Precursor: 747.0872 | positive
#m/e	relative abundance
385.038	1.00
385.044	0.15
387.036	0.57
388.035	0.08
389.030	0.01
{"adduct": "[2M+Na]+", "formula": "C17H15ClN2O3S", "instrument": "Bruker timsTOF Pro 2", "collision_energy": "20 eV", "ccs": "274.3"}
